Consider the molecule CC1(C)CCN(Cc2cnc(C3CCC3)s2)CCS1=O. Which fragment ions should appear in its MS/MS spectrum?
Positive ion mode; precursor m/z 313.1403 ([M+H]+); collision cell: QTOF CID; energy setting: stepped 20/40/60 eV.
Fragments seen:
| m/z | rel. int. |
|---|---|
| 70.9957 | 6 |
| 91.0549 | 11 |
| 97.0112 | 11 |
| 118.0656 | 19 |
| 119.0732 | 18 |
| 124.0221 | 61 |
| 125.0345 | 13 |
| 135.0268 | 26 |
| 152.0533 | 100 |
| 162.0951 | 18 |
| 257.0781 | 17 |
| 313.1408 | 40 |
